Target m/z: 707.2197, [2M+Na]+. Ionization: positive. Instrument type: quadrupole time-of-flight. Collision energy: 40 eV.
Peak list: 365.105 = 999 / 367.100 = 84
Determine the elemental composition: C17H18N4O2S
